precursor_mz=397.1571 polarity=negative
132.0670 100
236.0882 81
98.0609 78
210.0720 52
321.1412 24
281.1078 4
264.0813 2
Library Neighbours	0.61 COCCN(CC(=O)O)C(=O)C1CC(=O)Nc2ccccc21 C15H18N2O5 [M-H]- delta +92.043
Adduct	[M-H]-
Formula	C22H23FN2O4
Fragments	321.1412 C20H18FN2O-; 236.0882 C16H11FN-; 210.0720 C14H9FN-; 132.0670 C5H10NO3-; 98.0609 C5H8NO-
Rdbe	12
Smiles	COCC(C)(NC(=O)CCc1c(-c2ccc(F)cc2)[nH]c2ccccc12)C(=O)O
Instrument	Bruker timsTOF Pro 2
Collision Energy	40 eV
Ccs	193.2
